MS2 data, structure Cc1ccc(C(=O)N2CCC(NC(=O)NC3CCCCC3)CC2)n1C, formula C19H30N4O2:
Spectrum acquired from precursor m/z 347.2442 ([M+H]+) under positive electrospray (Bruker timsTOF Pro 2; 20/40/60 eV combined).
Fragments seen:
ms2 = [(94.066, 5, "C6H8N+"), (122.061, 100, "C7H8NO+"), (127.087, 10, "C6H11N2O+"), (222.161, 6, "C12H20N3O+"), (248.140, 8, "C13H18N3O2+"), (347.245, 3, "C19H31N4O2+")]
CCS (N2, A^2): 277.4
